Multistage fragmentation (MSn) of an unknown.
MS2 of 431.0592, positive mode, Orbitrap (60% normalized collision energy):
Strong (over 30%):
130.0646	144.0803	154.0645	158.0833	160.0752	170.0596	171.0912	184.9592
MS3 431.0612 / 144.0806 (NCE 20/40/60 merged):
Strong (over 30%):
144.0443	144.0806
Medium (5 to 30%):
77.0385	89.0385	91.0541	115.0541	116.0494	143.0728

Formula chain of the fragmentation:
C20H20BrN2O4+, minus C10H10BrNO4 gives C10H10N+
Question: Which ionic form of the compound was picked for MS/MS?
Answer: [M+H]+
Question: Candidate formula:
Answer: C20H19BrN2O4
Question: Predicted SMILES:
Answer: COC(=O)C(Cc1c[nH]c2ccccc12)NC(=O)COc1ccc(Br)cc1
